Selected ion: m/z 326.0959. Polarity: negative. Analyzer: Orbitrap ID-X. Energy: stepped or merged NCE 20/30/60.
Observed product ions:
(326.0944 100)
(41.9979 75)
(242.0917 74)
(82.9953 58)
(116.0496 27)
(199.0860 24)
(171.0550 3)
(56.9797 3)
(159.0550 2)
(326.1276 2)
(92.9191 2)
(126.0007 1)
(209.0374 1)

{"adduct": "[M-H]-", "neutral_mass": "327.1041", "formula": "C17H17N3O2S", "smiles": "N(CCCNC(=O)c1cc2ccccc2[nH]1)C(=O)c1cccs1", "name": "N-{3-[(thiophen-2-ylcarbonyl)amino]propyl}-1H-indole-2-carboxamide"}
